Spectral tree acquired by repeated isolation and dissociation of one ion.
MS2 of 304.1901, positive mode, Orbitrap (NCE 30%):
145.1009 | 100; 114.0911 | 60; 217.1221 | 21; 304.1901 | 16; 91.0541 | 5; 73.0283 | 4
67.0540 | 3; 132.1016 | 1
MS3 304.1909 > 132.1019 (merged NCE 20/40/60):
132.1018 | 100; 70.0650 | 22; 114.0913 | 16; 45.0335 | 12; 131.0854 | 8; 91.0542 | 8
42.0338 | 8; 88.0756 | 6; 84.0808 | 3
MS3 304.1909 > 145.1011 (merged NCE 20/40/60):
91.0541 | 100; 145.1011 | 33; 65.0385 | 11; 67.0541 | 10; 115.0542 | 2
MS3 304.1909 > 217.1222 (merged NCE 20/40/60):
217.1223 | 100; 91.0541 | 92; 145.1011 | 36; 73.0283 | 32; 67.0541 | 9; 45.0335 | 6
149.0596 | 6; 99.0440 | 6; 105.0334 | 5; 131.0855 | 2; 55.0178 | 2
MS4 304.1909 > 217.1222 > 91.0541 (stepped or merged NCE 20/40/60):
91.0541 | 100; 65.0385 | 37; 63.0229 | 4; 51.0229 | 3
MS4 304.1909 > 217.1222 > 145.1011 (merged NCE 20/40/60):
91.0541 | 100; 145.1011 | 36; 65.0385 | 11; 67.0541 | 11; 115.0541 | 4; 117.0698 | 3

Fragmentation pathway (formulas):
C18H26NO3+ -(C12H12O)-> C6H14NO2+
C18H26NO3+ -(C7H13NO3)-> C11H13+
C18H26NO3+ -(C4H9NO)-> C14H17O2+ -(C7H10O2)-> C7H7+
C18H26NO3+ -(C4H9NO)-> C14H17O2+ -(C3H4O2)-> C11H13+
Adduct: [M+H]+
Formula: C18H25NO3
Smiles: O1CCN(CCOC(=O)C2(c3ccccc3)CCCC2)CC1
